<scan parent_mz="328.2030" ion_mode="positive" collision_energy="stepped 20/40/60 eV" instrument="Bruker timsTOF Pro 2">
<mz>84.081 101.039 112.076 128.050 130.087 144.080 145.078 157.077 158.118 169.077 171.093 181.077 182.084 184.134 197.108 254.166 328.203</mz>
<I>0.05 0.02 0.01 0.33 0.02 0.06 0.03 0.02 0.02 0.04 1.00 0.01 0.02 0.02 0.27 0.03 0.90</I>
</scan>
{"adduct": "[M+H]+", "formula": "C19H25N3O2", "smiles": "CCOC(=O)C(CC)N1CCN(c2ccc3ccccc3n2)CC1", "name": "ethyl 2-[4-(quinolin-2-yl)piperazin-1-yl]butanoate"}
